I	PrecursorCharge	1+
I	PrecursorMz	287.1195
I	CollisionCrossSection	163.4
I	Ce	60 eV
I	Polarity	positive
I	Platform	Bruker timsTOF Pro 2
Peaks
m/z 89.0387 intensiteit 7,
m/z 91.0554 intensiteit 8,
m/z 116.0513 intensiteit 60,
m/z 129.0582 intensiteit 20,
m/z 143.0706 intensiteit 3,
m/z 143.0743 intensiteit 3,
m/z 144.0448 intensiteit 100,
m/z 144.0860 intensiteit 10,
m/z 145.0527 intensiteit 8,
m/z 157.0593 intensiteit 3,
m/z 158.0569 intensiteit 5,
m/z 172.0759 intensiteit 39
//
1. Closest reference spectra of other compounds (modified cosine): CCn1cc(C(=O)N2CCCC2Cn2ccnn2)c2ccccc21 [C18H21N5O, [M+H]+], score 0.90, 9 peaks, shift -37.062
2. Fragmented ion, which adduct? [M+H-NH3]+
3. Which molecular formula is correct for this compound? C16H18FN3O2
4. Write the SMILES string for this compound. CCn1cc(C(=O)N2CC(F)CC2C(N)=O)c2ccccc21
5. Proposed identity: (2S,4R)-1-(1-ethyl-1H-indole-3-carbonyl)-4-fluoropyrrolidine-2-carboxamide
